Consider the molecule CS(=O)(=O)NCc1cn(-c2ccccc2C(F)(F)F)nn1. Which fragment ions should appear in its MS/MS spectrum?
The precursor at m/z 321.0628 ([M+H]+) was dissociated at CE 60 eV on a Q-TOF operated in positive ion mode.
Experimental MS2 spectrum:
TALL, >30% at m/z 178.0470; 151.0361; 128.0505; 158.0407; 145.0265 [C7H4F3+].
MEDIUM, 5-30% at m/z 101.0392; 127.0367; 131.0300; 125.0209; 102.0472; 77.0392; 177.0401.
Ion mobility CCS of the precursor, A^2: 162.9
